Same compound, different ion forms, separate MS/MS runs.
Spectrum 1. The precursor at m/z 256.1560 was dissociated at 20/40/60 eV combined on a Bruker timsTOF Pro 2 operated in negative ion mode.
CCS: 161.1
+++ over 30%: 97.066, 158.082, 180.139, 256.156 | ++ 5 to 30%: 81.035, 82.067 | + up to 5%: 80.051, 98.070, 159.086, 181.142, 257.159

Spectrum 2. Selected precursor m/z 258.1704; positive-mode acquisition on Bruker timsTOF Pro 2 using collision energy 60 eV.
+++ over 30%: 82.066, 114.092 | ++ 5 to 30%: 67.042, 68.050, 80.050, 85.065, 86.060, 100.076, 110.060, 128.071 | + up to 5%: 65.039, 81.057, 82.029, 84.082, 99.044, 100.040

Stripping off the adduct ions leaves 257.1633 from 256.1560 as [M-H]-; 257.1631 from 258.1704 as [M+H]+.
{"formula": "C13H23NO4", "fragments": "from the [M-H]- precursor, 180.139 C11H18NO-; 158.082 C7H12NO3-; 97.066 C6H9O-; 82.067 C5H8N-; 81.035 C5H5O-", "smiles": "COCC1(C(=O)O)CCCN1C(=O)CC(C)(C)C"}
